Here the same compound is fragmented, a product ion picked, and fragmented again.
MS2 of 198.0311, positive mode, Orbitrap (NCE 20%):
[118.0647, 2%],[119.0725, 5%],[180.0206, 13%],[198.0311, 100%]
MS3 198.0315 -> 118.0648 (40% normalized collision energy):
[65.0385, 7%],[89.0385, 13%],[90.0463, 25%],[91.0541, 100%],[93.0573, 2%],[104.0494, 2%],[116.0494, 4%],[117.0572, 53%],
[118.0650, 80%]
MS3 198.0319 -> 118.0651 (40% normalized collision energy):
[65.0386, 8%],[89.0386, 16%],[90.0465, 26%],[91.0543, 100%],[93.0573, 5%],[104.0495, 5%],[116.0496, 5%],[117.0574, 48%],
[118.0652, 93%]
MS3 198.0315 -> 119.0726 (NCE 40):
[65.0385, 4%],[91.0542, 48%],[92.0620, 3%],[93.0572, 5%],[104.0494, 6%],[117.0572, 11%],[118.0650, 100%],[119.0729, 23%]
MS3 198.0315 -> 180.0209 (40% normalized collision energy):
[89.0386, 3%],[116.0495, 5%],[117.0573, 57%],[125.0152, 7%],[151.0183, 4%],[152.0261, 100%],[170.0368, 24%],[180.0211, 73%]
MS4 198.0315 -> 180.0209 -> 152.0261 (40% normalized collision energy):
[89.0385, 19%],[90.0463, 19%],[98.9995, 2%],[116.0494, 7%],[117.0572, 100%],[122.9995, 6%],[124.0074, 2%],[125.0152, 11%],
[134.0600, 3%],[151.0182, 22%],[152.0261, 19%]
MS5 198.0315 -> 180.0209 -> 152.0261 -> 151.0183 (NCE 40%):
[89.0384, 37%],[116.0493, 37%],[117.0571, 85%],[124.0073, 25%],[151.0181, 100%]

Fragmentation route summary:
C9H9ClNO2+ -(CHClO2)-> C8H8N+
C9H9ClNO2+ -(CHClO2)-> C8H8N+
C9H9ClNO2+ -(CClO2)-> C8H9N+
C9H9ClNO2+ -(H2O)-> C9H7ClNO+ -(CO)-> C8H7ClN+ -(H)-> C8H6ClN+
1. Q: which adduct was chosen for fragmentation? [M+H]+
2. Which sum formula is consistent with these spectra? C9H8ClNO2
3. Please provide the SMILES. O=C(O)c1cc2c(cc1Cl)NCC2
